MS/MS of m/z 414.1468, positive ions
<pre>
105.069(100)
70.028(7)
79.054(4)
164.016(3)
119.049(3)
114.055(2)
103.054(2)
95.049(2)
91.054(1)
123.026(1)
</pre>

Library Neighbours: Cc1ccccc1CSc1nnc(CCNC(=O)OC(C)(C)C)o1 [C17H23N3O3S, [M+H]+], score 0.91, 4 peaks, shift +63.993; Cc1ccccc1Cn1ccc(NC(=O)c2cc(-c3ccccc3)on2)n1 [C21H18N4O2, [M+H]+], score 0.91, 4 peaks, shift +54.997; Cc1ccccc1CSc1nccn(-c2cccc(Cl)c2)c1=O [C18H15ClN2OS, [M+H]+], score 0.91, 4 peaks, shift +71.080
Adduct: [M+H]+
Neutral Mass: 413.1409
Candidate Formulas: C12H23N5O11 (+0.3 ppm), C21H20FN3O5 (+2.0 ppm), C21H23N3O4S (-3.4 ppm), C29H19NO2 (-5.0 ppm); 83 CHNOPSFCl formulas within 5 ppm
Formula: C21H23N3O4S
Smiles: Cc1cccc(CN2N=C(C(=O)N3CCOCC3)S(=O)(=O)c3ccc(C)cc32)c1
Instrument: Orbitrap ID-X
Collision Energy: NCE 60%
